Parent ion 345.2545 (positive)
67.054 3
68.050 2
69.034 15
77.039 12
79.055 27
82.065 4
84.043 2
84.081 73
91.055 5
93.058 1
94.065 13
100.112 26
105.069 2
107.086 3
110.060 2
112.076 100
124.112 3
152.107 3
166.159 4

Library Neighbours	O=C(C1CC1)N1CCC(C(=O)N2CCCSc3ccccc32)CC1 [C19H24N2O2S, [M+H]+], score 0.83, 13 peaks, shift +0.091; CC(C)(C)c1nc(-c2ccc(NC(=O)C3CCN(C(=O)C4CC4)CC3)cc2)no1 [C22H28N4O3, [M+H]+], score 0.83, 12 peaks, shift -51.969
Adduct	[M+H]+
Formula	C21H32N2O2
Fragments	112.076 C6H10NO+, 100.112 C6H14N+, 84.081 C5H10N+, 79.055 C6H7+, 69.034 C4H5O+
Smiles	O=C(C1CC1)N1CCC(C(=O)N(CC2CC3C=CC2C3)C(C)C)CC1
Name	N-({bicyclo[2.2.1]hept-5-en-2-yl}methyl)-1-cyclopropanecarbonyl-N-(propan-2-yl)piperidine-4-carboxamide
Instrument	Bruker timsTOF Pro 2
Collision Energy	60 eV
Ccs	186.2
